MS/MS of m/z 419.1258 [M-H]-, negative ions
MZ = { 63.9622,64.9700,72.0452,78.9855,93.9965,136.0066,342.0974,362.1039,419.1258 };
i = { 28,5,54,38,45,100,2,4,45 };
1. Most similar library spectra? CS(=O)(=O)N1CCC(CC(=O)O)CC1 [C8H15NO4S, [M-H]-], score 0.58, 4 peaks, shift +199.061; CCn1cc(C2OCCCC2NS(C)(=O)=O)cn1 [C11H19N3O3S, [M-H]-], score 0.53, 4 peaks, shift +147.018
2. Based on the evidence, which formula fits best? C18H23F3N2O4S
3. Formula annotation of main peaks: 362.1039 C16H19F3NO3S-; 93.9965 CH4NO2S-; 78.9855 CH3O2S-; 72.0452 C3H6NO-; 64.9700 HO2S-; 63.9622 O2S-
4. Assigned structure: CNC(=O)CS(=O)(=O)C1CCN(C(=O)CCc2ccc(C(F)(F)F)cc2)CC1
5. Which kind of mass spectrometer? Orbitrap ID-X
6. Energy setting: merged NCE 20/30/60
